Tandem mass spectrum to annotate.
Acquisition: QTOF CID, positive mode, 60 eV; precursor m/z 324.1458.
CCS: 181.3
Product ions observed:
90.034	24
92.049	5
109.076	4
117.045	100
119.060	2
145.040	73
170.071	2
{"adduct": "[M+H]+", "formula": "C17H17N5O2", "smiles": "Cc1ccc(NC(=O)CN(C)C(=O)c2ccc3[nH]cnc3c2)nc1"}
